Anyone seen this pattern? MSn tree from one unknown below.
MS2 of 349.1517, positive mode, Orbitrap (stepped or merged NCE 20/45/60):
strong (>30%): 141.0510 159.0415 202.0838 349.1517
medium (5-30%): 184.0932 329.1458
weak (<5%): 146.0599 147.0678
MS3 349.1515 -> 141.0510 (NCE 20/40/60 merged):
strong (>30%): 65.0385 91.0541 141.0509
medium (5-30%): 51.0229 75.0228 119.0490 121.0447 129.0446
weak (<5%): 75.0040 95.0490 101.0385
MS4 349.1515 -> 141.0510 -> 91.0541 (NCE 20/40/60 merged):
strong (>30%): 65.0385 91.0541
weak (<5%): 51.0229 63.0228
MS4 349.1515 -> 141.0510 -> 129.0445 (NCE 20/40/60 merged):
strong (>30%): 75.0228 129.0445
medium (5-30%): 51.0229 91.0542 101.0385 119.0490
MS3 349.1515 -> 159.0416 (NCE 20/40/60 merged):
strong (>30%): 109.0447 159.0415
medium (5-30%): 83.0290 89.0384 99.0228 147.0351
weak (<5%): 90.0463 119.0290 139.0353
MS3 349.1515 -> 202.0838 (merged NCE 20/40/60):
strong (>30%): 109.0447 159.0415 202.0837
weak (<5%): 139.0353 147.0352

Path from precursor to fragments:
C19H20F3N2O+ -(C11H13FN2O)-> C8H7F2+ -(CF2)-> C7H7+
C19H20F3N2O+ -(C11H14N2O)-> C8H6F3+
C19H20F3N2O+ -(C9H9NO)-> C10H11F3N+
Which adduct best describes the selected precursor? [M+H]+
Which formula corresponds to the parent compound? C19H19F3N2O
Annotated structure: O=c1cccc2n1CC1CC2CN(Cc2cccc(C(F)(F)F)c2)C1
